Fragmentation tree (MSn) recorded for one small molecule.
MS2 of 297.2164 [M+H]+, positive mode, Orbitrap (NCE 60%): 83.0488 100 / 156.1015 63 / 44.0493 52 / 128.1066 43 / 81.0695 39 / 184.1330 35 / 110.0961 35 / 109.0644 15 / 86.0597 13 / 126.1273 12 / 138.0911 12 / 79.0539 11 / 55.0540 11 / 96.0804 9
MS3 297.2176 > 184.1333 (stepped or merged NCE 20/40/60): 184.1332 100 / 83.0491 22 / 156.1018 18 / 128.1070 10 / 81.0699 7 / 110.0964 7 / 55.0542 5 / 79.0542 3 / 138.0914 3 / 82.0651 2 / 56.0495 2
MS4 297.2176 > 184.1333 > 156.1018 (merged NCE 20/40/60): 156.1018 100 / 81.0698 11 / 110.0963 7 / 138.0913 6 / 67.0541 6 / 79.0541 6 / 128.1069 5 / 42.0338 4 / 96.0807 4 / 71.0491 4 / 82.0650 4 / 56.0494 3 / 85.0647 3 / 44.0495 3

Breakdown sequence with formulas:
C16H29N2O3+ -(C6H11NO)-> C10H18NO2+ -(C2H4)-> C8H14NO2+
Formula: C16H28N2O3
Smiles: CC(C)CC1C(=O)NCCCN1C(=O)CCC1CCOC1
